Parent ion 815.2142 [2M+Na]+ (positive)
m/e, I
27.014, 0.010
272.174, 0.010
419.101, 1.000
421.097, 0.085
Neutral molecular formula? C18H22Cl2N4O2
In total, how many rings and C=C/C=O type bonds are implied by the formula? 9
MS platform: Bruker timsTOF Pro 2
CE: 20 eV
Collision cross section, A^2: 268.5
